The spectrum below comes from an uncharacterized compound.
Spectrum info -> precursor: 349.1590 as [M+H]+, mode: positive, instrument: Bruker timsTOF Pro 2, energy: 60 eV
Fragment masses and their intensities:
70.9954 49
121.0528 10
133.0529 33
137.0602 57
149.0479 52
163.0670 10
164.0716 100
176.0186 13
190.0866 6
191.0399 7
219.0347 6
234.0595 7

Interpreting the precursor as [M+H]+ gives M = 349.1590 - 1.0073, i.e. 348.1517 Da.
A 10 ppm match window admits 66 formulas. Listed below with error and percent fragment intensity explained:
C11H24N8OS2 +0.8 ppm, 93%
C18H24N2O3S +2.8 ppm, 100%
C12H25N6O2PS +5.7 ppm, 90%
Note: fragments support C18H24N2O3S best. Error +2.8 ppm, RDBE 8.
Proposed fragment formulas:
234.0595 C12H12NO2S+, loss of C6H13NO
219.0347 C11H9NO2S+, loss of C7H16NO
191.0399 C10H9NOS+, loss of C8H16NO2
176.0186 C9H6NOS+, loss of C9H19NO2
137.0602 C8H9O2+, loss of C10H16N2OS
Substructures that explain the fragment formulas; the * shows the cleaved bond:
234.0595 *Cc1csc(-c2ccc(OC)cc2OC)n1
219.0347 *c1csc(-c2ccc(OC)cc2OC)n1
137.0602 *c1ccc(OC)cc1OC
Answer: C18H24N2O3S, COc1ccc(-c2nc(CN3CC(C)OCC3C)cs2)c(OC)c1
